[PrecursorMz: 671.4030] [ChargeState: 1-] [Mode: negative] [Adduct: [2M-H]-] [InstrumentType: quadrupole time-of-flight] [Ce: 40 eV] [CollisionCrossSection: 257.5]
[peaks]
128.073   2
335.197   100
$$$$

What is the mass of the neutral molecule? 336.2049
Q: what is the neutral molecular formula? C18H28N2O4
Interpreted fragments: 335.197 C18H27N2O4-
Proposed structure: O=C(O)C1CCCCN1C(=O)C1CC(=O)N(C2CCCCCC2)C1
Known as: 1-(1-cycloheptyl-5-oxopyrrolidine-3-carbonyl)piperidine-2-carboxylic acid
